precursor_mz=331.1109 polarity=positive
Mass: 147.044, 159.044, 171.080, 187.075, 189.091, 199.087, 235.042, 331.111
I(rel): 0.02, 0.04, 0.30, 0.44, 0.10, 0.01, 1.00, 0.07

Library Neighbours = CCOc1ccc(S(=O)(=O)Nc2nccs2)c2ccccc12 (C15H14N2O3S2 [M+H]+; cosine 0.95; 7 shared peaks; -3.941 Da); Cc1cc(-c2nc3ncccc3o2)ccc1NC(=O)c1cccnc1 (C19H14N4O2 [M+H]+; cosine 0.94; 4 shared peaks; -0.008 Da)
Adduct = [M+H]+
Candidate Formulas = C17H18N2O3S (-0.6 ppm), C8H20FN6O3PS (-0.9 ppm), C10H12F6N6 (+2.6 ppm), C10H18N8OS2 (-2.7 ppm); 37 CHNOPSFCl formulas within 5 ppm
Formula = C17H18N2O3S
Smiles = CCOc1ccc(S(=O)(=O)n2ccnc2CC)c2ccccc12
Instrument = Orbitrap ID-X
Collision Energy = NCE 20
